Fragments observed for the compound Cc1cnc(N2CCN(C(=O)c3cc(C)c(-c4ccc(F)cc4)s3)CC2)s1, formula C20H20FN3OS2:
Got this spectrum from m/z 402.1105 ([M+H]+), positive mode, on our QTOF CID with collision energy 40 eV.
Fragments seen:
1) m/z 147.061 (I 7)
2) m/z 219.028 (I 100) C12H8FOS+
Ion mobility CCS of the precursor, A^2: 195.8
